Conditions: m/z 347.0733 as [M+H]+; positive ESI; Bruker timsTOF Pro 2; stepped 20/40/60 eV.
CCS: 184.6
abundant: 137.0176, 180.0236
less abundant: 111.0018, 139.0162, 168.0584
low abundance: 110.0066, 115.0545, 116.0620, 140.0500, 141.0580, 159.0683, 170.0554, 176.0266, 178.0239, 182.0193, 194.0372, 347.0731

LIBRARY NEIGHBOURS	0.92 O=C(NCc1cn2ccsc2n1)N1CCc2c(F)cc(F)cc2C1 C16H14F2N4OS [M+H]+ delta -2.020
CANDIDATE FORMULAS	C16H15ClN4OS (+1.5 ppm), C14H6N10O2 (-4.3 ppm), C9H17F2N4O4PS (-4.6 ppm), C11H17F3N2O3S2 (+8.0 ppm); 121 CHNOPSFCl formulas within 10 ppm
FORMULA	C16H15ClN4OS
SMILES	O=C(NCc1cn2ccsc2n1)N1CCc2ccc(Cl)cc2C1
